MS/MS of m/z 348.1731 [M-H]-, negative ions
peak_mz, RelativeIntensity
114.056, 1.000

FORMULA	C18H24FN3O3
FRAGMENTS	114.056 C5H8NO2-
RDBE	8
SMILES	O=C(O)C1CCCN1CCC(=O)N1CCN(c2ccc(F)cc2)CC1
INSTRUMENT	Bruker timsTOF Pro 2
COLLISION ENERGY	40 eV
CCS	193.6
